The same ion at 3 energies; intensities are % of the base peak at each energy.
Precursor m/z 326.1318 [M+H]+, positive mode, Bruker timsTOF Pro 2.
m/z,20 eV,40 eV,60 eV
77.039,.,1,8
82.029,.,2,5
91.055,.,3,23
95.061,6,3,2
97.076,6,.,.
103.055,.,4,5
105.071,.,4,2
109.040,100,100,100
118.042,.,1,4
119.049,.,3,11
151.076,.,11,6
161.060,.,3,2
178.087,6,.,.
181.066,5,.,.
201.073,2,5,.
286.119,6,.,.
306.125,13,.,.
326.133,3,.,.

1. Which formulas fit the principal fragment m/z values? 306.125 C15H17FN3O3+; 151.076 C9H11O2+; 119.049 C8H7O+; 109.040 C5H5N2O+; 91.055 C7H7+
2. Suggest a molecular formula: C15H17F2N3O3
3. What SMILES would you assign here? COc1cc(CCNC(=O)c2cnn(C)c2)ccc1OC(F)F
